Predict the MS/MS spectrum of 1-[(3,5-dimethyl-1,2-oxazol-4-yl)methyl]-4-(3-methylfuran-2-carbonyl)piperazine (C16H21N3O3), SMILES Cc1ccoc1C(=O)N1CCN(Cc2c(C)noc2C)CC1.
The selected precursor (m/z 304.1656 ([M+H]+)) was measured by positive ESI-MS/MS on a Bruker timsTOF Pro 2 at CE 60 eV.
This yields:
68.0498 74
81.0339 5
109.0287 100
110.0603 7
Collision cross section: 176.2
